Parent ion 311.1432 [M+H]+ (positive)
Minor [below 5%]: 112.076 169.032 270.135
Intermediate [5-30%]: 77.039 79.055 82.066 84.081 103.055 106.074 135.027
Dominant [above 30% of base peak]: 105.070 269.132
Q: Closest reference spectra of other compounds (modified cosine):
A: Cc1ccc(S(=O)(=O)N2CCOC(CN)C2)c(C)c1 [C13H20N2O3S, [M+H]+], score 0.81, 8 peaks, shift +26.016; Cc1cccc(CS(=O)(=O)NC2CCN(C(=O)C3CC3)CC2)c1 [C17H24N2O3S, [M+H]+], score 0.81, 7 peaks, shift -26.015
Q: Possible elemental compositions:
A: C15H22N2O3S (+2.6 ppm), C14H25Cl2FN2 (-6.3 ppm), C15H25ClF2S (+8.3 ppm); 36 CHNOPSFCl formulas within 10 ppm
Q: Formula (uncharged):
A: C15H22N2O3S
Q: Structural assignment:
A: CCc1ccccc1S(=O)(=O)NCC1CCN(C(C)=O)C1
Q: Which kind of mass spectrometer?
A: Bruker timsTOF Pro 2
Q: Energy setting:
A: 40 eV
